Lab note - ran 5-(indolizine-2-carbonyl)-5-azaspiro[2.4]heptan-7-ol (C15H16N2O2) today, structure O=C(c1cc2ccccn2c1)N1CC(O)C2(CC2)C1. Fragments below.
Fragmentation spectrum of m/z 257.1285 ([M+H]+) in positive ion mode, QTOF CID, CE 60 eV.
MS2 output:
<peaks>
116.050,1.00 C8H6N+
89.040,0.74
144.045,0.10 C9H6NO+
77.040,0.09 C6H5+
90.035,0.04 C6H4N+
</peaks>
Ion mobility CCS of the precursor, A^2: 160.5
